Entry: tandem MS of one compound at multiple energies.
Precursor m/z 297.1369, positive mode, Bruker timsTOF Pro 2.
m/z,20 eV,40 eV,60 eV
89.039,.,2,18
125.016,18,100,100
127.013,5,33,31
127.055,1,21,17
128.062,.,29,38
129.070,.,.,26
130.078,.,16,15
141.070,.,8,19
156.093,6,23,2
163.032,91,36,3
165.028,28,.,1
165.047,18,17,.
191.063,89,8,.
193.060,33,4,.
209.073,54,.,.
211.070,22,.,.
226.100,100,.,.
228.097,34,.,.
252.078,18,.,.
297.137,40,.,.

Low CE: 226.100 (C12H17ClNO+) most intense. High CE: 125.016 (C7H6Cl+) most intense.
{"adduct": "[M+H]+", "formula": "C15H21ClN2O2", "smiles": "CCNC(=O)NCC1(c2cccc(Cl)c2)CCOCC1", "name": "1-{[4-(3-chlorophenyl)oxan-4-yl]methyl}-3-ethylurea"}
